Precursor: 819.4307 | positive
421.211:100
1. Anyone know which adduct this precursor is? [2M+Na]+
2. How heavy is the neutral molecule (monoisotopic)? 398.2206
3. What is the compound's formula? C23H30N2O4
4. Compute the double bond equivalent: 10
5. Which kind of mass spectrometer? Bruker timsTOF Pro 2
6. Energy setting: 40 eV
7. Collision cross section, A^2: 288.2
